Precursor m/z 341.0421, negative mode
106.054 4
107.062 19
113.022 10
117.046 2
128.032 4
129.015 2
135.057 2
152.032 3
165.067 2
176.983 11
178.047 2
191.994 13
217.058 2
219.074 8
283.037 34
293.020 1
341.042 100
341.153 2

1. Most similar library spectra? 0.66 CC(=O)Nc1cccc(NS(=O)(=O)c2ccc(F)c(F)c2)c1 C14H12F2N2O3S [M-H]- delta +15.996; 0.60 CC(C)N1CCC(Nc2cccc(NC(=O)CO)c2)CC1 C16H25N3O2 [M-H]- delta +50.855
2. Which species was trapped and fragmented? [M-H]-
3. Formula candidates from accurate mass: C14H12F2N2O4S (+2.3 ppm), C8H14F4N2O6S (-4.4 ppm), C9H15FN4O5S2 (+7.6 ppm); 128 CHNOPSFCl formulas within 10 ppm
4. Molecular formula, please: C14H12F2N2O4S
5. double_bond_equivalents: 9
6. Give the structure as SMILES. O=C(CO)Nc1cccc(NS(=O)(=O)c2ccc(F)c(F)c2)c1
7. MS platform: Bruker timsTOF Pro 2
8. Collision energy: stepped 20/40/60 eV
9. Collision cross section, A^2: 171.9
